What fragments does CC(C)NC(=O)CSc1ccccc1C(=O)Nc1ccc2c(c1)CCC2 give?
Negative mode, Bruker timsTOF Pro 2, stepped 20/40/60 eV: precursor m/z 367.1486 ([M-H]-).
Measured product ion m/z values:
* 121.0115/3
* 130.0666/3
* 132.0819/13
* 149.0065/100
* 234.0593/42
CCS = 193.0
